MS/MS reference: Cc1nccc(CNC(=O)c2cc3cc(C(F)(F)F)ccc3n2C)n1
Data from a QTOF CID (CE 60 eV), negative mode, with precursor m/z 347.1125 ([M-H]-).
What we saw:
196.0384  999 <C10H5F3N-> | 176.0296  119 | 198.0544  106 <C10H7F3N-> | 158.0409  94 <C10H5FN-> | 93.0455  85 <C5H5N2-> | 184.0393  64 <C9H5F3N-> | 170.0604  43 <C11H8NO-> | 121.0403  36 <C6H5N2O-> | 158.0440  33 | 178.0509  26
CCS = 183.5
